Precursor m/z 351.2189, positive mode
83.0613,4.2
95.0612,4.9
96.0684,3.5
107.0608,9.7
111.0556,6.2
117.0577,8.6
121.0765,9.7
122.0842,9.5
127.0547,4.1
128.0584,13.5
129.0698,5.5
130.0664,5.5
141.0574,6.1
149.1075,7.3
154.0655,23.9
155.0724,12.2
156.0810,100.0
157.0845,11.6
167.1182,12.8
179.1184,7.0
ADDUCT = [M+H]+
FORMULA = C21H26N4O
FRAGMENTS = 167.1182 C9H15N2O+; 156.0810 C11H10N+; 155.0724 C11H9N+; 154.0655 C11H8N+; 122.0842 C7H10N2+; 121.0765 C7H9N2+; 117.0577 C8H7N+; 107.0608 C6H7N2+
GROUPS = secondary amine; benzene ring; pyridine; imidazole
SMILES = Cc1cc(CNCC2CCCOC2c2nccn2C)cc2cccnc12
INSTRUMENT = Bruker timsTOF Pro 2
COLLISION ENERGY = 60 eV
CCS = 188.0
